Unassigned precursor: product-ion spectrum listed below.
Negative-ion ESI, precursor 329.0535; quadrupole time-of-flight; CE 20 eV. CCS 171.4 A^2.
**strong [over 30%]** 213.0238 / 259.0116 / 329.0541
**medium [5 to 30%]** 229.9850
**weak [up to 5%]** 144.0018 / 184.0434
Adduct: [M-H]-
Formula: C14H16ClFN2O2S
Smiles: Clc1ccc(F)cc1NC(=O)C1CSCN1C(=O)CCC
